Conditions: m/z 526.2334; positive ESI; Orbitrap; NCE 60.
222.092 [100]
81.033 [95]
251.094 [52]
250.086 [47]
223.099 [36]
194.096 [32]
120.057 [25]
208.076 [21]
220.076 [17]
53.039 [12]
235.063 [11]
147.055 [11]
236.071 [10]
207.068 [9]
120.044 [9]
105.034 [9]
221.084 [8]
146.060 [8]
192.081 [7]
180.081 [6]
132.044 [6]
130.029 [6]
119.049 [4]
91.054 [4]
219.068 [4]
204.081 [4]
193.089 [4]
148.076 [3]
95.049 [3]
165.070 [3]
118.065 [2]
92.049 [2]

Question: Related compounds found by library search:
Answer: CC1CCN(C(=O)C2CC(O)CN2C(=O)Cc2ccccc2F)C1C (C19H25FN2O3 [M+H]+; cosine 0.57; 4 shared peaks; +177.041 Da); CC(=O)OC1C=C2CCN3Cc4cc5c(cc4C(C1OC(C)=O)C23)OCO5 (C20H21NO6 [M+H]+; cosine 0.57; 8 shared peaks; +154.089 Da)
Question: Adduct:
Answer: [M+H]+
Question: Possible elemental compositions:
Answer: C31H31N3O5 (-0.5 ppm), C14H37FN9O7PS (+0.6 ppm), C21H40N3O8PS (-2.4 ppm); 160 CHNOPSFCl formulas within 5 ppm
Question: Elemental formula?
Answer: C31H31N3O5
Question: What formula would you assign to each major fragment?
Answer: 251.094 C16H13NO2+, 222.092 C15H12NO+, 81.033 C5H5O+
Question: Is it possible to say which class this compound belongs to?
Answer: Diazanaphthalenes / Benzodiazines
Question: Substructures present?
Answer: amide, lactam, methoxy, aniline nitrogen, benzene ring, furan
Question: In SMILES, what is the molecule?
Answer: COc1ccc(C2Nc3ccccc3C(=O)N2Cc2ccco2)cc1COc1c(C)cc(NC(C)=O)cc1C
